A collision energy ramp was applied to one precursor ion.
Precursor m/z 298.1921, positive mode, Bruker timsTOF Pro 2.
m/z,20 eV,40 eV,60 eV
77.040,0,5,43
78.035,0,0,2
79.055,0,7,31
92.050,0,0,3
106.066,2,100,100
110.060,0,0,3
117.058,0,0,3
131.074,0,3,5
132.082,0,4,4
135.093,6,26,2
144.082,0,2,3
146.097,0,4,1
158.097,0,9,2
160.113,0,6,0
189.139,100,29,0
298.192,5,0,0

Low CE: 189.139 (C12H17N2+) most intense. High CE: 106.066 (C7H8N+) most intense.
{"adduct": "[M+H]+", "fragments": "189.139 C12H17N2+; 135.093 C8H11N2+; 106.066 C7H8N+; 79.055 C6H7+; 77.040 C6H5+", "formula": "C18H23N3O", "smiles": "Cc1ccc(CN2CCC(Oc3ncccc3C)CC2)nc1"}
